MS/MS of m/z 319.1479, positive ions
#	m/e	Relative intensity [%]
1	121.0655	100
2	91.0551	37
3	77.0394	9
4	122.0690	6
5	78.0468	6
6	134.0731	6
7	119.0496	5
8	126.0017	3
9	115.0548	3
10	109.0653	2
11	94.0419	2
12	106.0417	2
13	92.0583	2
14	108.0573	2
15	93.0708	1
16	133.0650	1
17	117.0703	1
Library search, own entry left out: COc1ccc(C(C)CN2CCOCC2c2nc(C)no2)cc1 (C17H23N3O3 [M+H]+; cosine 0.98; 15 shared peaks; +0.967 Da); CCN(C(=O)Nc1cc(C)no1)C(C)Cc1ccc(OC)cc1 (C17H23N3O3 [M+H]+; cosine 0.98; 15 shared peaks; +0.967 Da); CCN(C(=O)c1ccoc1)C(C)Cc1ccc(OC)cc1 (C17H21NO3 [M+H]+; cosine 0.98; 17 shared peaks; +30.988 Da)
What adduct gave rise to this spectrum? [M+H]+
Neutral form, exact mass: 318.1402
From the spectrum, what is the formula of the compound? C17H22N2O2S
Which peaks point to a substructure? 121.0655 = methoxybenzyl, 91.0551 = benzyl/tropylium, 77.0394 = phenyl
Which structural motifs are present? amide, methoxy, benzene ring
Structure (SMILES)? CCN(C(=O)c1csnc1C)C(C)Cc1ccc(OC)cc1
Instrument: Bruker timsTOF Pro 2
Collision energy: 60 eV
CCS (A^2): 169.8
